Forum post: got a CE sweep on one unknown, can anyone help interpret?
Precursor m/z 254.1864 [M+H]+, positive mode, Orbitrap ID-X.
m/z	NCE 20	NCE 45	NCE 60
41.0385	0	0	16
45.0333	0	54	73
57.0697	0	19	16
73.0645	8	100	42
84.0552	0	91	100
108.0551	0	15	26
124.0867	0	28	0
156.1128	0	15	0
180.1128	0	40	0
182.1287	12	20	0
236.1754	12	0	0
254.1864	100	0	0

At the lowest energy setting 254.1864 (C13H24N3O2+) is the base peak; at the highest, 84.0552 (C3H6N3+) is.
fragments: 236.1754 C13H22N3O+; 182.1287 C9H16N3O+; 180.1128 C9H14N3O+; 156.1128 C7H14N3O+; 124.0867 C6H10N3+; 108.0551 C5H6N3+; 84.0552 C3H6N3+; 73.0645 C4H9O+
formula: C13H23N3O2
smiles: O=C(CC(C)(C)C)Nc1ccn(C(C)COC)n1
